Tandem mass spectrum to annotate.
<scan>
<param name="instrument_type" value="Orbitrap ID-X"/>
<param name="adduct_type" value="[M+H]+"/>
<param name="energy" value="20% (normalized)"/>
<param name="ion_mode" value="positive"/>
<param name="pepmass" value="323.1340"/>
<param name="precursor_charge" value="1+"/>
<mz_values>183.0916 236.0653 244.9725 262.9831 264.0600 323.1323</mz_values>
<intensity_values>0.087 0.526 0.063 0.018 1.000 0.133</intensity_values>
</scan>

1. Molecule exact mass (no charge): 322.1264
2. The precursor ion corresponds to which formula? C15H20FN4OS+
3. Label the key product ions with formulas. 264.0600 C12H11FN3OS+; 236.0653 C11H11FN3S+
4. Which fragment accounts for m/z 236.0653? C11H11FN3S+
5. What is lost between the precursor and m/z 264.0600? C3H9N
6. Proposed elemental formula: C15H19FN4OS
7. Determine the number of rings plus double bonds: 8
8. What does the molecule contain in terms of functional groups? amide, benzene ring, aryl fluoride
9. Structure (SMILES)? CC(C)NC(=O)CN(C)c1nnc(Cc2ccc(F)cc2)s1
